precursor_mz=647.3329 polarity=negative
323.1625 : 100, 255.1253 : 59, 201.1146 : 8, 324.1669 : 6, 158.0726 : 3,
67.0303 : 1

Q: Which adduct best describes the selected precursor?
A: [2M-H]-
Q: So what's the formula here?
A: C17H20N6O
Q: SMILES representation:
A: O=C(CCn1cccn1)N1CCN(c2nc3ccccc3[nH]2)CC1
Q: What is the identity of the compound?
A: 1-[4-(1H-1,3-benzodiazol-2-yl)piperazin-1-yl]-3-(1H-pyrazol-1-yl)propan-1-one
Q: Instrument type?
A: Bruker timsTOF Pro 2
Q: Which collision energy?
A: stepped 20/40/60 eV
Q: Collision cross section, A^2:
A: 259.6
